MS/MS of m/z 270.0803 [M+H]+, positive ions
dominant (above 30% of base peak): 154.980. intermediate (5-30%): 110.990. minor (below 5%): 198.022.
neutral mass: 269.0722
formula: C12H15NO4S
precursor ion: C12H16NO4S+
fragments: 198.022 C8H8NO3S+; 154.980 C6H3O3S+; 110.990 C5H3OS+
rdbe: 6
smiles: CCC1COCCN1C(=O)c1ccc(C(=O)O)s1
instrument: Orbitrap ID-X
collision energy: 30% (normalized)
